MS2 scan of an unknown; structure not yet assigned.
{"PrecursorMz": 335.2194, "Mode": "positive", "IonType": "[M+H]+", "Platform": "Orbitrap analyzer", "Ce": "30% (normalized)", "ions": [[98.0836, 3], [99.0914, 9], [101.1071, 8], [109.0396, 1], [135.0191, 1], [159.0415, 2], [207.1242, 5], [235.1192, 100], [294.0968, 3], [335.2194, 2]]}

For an [M+H]+ ion, the uncharged species has mass 335.2194 - 1.0073 = 334.2121 Da.
Note: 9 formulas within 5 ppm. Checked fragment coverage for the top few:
C16H26N6O2 +1.2 ppm, 96%
C13H27FN6O3 -2.2 ppm, 94%
C14H31N4O3P -3.8 ppm, 90%
C11H27ClN10 +3.8 ppm, 20%
Equal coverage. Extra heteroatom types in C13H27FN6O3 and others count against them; C16H26N6O2 stands (+1.2 ppm, RDBE 7).
Diagnostic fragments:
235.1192 C11H15N4O2+, loss of C5H12N2
207.1242 C10H15N4O+, loss of C6H12N2O
101.1071 C5H13N2+, loss of C11H14N4O2
99.0914 C5H11N2+, loss of C11H16N4O2
The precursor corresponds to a C16H26N6O2 species with structure CN1CCN(C(=O)Cc2[nH]ncc2C(=O)N2CCN(C)CC2)CC1.
